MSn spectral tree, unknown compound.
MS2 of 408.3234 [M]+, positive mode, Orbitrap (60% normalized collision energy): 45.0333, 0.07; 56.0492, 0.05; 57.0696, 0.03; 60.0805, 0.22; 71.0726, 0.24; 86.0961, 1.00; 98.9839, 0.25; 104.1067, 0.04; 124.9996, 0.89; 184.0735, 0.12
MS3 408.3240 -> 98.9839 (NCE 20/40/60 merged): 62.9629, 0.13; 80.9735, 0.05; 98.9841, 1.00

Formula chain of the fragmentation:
C21H47NO4P+ -(C21H43N)-> H4O4P+
What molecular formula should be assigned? C21H47NO4P+
Compound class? Organic nitrogen compounds > Organonitrogen compounds > Quaternary ammonium salts
What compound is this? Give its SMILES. CCCCCCCCCCCCCCCCOP(=O)(O)OCC[N+](C)(C)C
Identified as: Miltefosine
